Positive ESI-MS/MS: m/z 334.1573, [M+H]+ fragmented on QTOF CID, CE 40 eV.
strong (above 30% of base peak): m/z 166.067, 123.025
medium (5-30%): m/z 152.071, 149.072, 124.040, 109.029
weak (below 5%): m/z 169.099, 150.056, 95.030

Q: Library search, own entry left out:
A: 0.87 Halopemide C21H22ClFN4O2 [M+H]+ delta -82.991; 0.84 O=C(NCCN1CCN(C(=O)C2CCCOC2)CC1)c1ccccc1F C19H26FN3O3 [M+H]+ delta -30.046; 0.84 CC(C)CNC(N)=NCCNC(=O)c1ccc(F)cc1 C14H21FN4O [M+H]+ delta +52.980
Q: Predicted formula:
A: C17H20FN3O3
Q: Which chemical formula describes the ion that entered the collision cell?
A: C17H21FN3O3+
Q: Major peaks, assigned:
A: 166.067 C9H9FNO+; 123.025 C7H4FO+; 95.030 C6H4F+
Q: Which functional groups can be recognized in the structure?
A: amide; tertiary amine; benzene ring; furan; aryl fluoride
Q: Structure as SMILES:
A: CN(C)Cc1ccoc1C(=O)NCCNC(=O)c1ccc(F)cc1
